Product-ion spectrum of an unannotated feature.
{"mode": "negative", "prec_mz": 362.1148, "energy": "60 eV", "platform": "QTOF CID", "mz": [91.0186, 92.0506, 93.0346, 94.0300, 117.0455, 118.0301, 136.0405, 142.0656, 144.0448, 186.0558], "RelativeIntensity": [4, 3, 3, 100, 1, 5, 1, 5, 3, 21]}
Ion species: [M-H]-
Give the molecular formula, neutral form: C20H17N3O4
Structure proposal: O=C(COc1cccc(Oc2ccccn2)c1)Nc1ccc(C(N)=O)cc1
Compound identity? 4-{2-[3-(pyridin-2-yloxy)phenoxy]acetamido}benzamide
